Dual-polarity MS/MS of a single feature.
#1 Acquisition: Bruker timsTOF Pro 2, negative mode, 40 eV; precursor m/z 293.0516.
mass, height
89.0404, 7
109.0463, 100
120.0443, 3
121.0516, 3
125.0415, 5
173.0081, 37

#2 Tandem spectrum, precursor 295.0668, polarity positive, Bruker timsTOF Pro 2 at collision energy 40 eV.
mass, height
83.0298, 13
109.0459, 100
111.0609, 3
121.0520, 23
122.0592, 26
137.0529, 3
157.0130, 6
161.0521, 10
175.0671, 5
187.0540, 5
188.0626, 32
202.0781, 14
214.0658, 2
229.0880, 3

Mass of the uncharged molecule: 294.0589 from 293.0516 as [M-H]-, 294.0595 from 295.0668 as [M+H]+.
Q: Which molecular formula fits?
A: C12H11FN4O2S
Q: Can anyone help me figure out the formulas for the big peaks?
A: from the [M+H]+ precursor, 157.0130 C7H6FOS+, 111.0609 C7H8F+, 109.0459 C7H6F+
Q: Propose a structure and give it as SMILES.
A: Cc1ccc(S(=O)(=O)Nc2[nH]nc(C)c2C#N)cc1F
Q: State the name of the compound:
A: N-(4-cyano-3-methyl-1H-pyrazol-5-yl)-3-fluoro-4-methylbenzene-1-sulfonamide
